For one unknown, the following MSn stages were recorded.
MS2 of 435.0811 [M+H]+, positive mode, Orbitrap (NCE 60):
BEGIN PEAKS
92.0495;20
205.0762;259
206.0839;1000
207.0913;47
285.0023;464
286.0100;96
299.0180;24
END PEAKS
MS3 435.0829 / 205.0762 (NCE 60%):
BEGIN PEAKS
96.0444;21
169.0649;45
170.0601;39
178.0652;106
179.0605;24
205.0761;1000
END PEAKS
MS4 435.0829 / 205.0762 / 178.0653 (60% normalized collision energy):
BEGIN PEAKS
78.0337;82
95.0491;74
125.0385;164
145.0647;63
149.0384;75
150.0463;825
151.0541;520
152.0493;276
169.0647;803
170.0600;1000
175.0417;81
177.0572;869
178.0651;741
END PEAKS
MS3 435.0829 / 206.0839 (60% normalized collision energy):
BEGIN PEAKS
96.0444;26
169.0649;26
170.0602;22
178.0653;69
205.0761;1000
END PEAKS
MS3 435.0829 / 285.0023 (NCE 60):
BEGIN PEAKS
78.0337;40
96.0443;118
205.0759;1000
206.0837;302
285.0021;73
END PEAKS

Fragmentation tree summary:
C22H20BrN4O+, minus C8H11BrN2O gives C14H9N2+, minus CHN gives C13H8N+
C22H20BrN4O+, minus C8H10BrN2O gives C14H10N2+
C22H20BrN4O+, minus C8H10N2O gives C14H10BrN2+
Elemental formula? C22H19BrN4O. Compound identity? 3-[2-(4-BROMOPHENYL)IMIDAZO[1,2-A]PYRIDIN-3-YL]-N-[(PYRIDIN-3-YL)METHYL]PROPANAMIDE. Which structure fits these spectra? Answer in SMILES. O=C(CCc1c(-c2ccc(Br)cc2)nc2ccccn12)NCc1cccnc1.
